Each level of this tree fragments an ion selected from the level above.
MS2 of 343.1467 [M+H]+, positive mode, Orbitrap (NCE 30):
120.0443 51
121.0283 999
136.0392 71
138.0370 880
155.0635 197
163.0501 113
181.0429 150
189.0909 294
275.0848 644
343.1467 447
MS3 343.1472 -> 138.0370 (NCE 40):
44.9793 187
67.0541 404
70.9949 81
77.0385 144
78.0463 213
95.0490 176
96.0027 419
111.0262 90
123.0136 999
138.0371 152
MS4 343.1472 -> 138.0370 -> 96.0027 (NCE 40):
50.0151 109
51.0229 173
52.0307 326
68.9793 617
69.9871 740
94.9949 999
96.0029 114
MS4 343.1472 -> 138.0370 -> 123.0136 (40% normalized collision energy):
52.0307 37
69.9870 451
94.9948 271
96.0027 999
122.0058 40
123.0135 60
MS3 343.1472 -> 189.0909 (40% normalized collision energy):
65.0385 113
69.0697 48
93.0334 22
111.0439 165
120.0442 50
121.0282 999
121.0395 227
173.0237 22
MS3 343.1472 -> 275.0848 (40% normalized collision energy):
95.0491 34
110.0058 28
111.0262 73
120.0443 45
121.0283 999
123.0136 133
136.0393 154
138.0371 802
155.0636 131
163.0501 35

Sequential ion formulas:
C19H23N2O2S+ -(C12H15NO2)-> C7H8NS+ -(C2H4N)-> C5H4S+
C19H23N2O2S+ -(C12H15NO2)-> C7H8NS+ -(CH3)-> C6H5NS+
C19H23N2O2S+ -(C7H10N2S)-> C12H13O2+
C19H23N2O2S+ -(C5H8)-> C14H15N2O2S+
Formula	C19H22N2O2S
Smiles	CCc1ccc(C=NNC(=O)c2ccc(OC3CCCC3)cc2)s1
